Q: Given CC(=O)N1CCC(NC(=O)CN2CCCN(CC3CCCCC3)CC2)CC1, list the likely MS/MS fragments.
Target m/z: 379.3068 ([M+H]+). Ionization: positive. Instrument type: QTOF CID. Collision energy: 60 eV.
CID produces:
70.0652 61 C4H8N+
72.0808 69 C4H10N+
82.0649 57 C5H8N+
84.0808 100 C5H10N+
95.0858 11 C7H11+
96.0811 14 C6H10N+
97.1011 36 C7H13+
98.0967 18 C6H12N+
111.0916 21 C6H11N2+
113.1077 23 C6H13N2+
126.0917 16 C7H12NO+
126.1283 11 C8H16N+
138.1278 16 C9H16N+
140.1438 63 C9H18N+
152.1441 48 C10H18N+
154.1600 20 C10H20N+
164.1438 23 C11H18N+
166.1597 26 C11H20N+
181.1710 14 C11H21N2+
209.2018 21 C13H25N2+
